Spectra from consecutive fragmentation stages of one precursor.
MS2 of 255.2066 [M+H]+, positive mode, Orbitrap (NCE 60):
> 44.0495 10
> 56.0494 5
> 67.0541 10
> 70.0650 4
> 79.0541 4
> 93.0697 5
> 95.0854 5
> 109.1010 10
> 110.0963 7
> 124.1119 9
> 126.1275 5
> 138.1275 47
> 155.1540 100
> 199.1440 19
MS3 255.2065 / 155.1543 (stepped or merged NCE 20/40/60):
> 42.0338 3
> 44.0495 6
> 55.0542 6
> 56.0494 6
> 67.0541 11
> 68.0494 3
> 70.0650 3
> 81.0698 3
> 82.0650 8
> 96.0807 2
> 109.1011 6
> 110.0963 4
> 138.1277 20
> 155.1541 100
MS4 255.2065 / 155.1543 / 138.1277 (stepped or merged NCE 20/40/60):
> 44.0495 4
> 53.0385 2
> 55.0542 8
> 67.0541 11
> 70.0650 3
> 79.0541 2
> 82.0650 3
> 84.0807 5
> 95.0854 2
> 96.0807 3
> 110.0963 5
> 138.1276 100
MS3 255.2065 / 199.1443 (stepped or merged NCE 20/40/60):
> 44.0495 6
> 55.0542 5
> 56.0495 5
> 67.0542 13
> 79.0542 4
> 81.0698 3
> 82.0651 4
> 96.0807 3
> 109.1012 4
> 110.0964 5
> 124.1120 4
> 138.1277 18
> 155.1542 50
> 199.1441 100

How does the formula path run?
C14H27N2O2+, minus C5H8O2 gives C9H19N2+, minus H3N gives C9H16N+
C14H27N2O2+, minus C4H8 gives C10H19N2O2+
1. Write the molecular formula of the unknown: C14H26N2O2
2. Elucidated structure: O(C(=O)N1CCC2(CCCNC2)CC1)C(C)(C)C
